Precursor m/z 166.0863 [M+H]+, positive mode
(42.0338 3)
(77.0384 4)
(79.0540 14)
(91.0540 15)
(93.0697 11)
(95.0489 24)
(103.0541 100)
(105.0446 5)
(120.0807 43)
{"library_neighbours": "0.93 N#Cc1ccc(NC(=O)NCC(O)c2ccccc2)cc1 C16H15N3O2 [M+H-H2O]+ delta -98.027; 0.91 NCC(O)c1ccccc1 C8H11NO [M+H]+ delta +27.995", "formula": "C9H11NO2", "class": "Amino acids, peptides, and analogues", "smiles": "NC(Cc1ccccc1)C(=O)O", "name": "phenylalanine", "reported_from": "Caenorhabditis elegans, Escherichia coli, Atractylodes lancea, Atractylodes japonica, among others", "instrument": "Orbitrap ID-X", "collision_energy": "NCE 60%"}
